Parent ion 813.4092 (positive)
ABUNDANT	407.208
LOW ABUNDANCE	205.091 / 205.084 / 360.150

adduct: [2M+H]+
formula: C23H26N4O3
fragments: 407.208 C23H27N4O3+
instrument: Bruker timsTOF Pro 2
collision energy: 40 eV
ccs: 269.2
